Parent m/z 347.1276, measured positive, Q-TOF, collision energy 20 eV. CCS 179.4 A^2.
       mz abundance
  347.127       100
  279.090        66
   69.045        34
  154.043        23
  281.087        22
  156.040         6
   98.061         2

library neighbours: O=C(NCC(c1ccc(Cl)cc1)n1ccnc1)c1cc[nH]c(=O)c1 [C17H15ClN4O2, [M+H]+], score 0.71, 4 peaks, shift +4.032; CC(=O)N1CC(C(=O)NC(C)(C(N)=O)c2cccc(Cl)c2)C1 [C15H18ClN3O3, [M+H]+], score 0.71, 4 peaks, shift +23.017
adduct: [M+H]+
candidate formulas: C14H28ClFO2S2 (0.0 ppm), C17H19ClN4O2 (+1.9 ppm), C16H27O2PS2 (+3.8 ppm), C13H25F2O4PS (+6.9 ppm); 89 CHNOPSFCl formulas within 10 ppm
formula: C17H19ClN4O2
smiles: CN1C(=O)CC(C(=O)NCCn2ccnc2)C1c1cccc(Cl)c1
